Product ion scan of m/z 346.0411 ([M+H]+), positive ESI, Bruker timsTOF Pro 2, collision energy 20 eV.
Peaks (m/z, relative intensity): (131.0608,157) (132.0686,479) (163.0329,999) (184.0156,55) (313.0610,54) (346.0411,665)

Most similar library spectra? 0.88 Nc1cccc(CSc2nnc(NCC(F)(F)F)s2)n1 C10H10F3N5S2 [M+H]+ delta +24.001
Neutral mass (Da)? 345.0330
What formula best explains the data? C12H10F3N5S2
Product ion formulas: 184.0156 C4H5F3N3S+, 163.0329 C8H7N2S+, 131.0608 C8H7N2+
Proposed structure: FC(F)(F)CNc1nnc(SCc2cccc3nccn23)s1
